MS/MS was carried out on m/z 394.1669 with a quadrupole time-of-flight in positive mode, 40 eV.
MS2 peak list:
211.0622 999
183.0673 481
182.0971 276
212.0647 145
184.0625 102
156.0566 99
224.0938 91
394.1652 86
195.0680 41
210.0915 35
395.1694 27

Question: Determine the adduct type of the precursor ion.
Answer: [M+H]+
Question: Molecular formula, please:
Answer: C24H19N5O
Question: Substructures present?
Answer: amide, aniline nitrogen, nitrile, benzene ring, pyrazole
Question: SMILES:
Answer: CN(C(=O)c1cccc(-n2ncc(C#N)c2N)c1)c1ccc(-c2ccccc2)cc1
